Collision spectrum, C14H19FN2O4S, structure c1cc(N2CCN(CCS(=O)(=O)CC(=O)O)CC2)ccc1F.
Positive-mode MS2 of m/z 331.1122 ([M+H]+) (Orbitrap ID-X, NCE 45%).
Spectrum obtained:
| m/z | rel. int. | ion |
|---|---|---|
| 193.114 | 100 | C11H14FN2+ |
| 138.071 | 94 |  |
| 70.065 | 93 | C4H8N+ |
| 150.071 | 78 | C9H9FN+ |
| 178.090 | 37 | C7H16NO2S+ |
| 84.080 | 31 | C5H10N+ |
| 180.106 | 17 | C7H18NO2S+ |
| 122.040 | 15 |  |
| 150.058 | 12 | C5H12NO2S+ |
| 181.114 | 11 | C10H14FN2+ |
| 194.048 | 8 | C6H12NO4S+ |
| 207.129 | 6 | C12H16FN2+ |
